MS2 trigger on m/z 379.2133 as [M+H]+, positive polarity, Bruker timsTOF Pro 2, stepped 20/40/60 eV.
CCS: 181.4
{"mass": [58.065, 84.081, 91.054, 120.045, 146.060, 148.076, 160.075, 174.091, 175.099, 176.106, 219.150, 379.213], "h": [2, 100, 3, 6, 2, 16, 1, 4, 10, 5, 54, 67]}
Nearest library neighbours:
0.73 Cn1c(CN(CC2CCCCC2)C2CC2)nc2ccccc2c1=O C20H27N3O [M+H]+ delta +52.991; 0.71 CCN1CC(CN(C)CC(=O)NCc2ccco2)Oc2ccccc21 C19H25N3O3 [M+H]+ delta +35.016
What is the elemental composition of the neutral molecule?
C22H26N4O2
Q: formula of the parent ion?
C22H27N4O2+
Product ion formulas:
219.150 C13H19N2O+; 175.099 C9H11N4+; 148.076 C9H10NO+; 120.045 C7H6NO+; 84.081 C5H10N+
Compound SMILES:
CCN1CC(CN(C)Cc2nc(Cc3ccccc3)no2)Oc2ccccc21
